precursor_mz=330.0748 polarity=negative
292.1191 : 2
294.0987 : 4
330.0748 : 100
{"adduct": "[M+Cl]-", "neutral_mass": "295.1054", "formula": "C12H19F2NO3S", "precursor_ion": "C12H19ClF2NO3S-", "fragments": "294.0987 C12H18F2NO3S-", "smiles": "FC1(F)CCCC(C(=O)NCC2(S(C)(=O)=O)CC2)C1", "instrument": "Orbitrap ID-X", "collision_energy": "NCE 15%"}
